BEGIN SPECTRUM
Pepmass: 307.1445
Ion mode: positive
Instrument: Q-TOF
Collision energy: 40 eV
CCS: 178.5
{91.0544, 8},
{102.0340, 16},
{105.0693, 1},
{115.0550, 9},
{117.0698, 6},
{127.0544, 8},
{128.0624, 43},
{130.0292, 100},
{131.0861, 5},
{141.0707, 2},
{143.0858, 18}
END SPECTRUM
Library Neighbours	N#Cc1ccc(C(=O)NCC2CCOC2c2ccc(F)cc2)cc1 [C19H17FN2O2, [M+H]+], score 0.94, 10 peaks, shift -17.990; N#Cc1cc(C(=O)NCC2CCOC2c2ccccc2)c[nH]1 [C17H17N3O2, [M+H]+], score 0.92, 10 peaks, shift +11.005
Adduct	[M+H]+
Candidate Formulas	C19H18N2O2 (+1.3 ppm), C14H21F3N2S (-1.7 ppm), C11H19F5N2O2 (+1.8 ppm), C17H23O3P (-4.1 ppm), C14H18F4N2O (+5.5 ppm); 33 CHNOPSFCl formulas within 10 ppm
Formula	C19H18N2O2
Fragments	143.0858 C11H11+; 130.0292 C8H4NO+; 128.0624 C10H8+; 115.0550 C9H7+; 102.0340 C7H4N+
Smiles	c1cc(C#N)cc(C(=O)NCC2CCOC2c2ccccc2)c1
